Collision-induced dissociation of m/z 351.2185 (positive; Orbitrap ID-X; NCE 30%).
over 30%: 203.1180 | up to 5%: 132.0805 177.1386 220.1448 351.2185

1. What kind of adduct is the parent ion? [M+H]+
2. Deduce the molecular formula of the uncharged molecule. C21H26N4O
3. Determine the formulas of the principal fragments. 203.1180 C12H15N2O+
4. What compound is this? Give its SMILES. CN1CCN(c2ccc(C(=O)Nc3ccc(C4CC4N)cc3)cc2)CC1
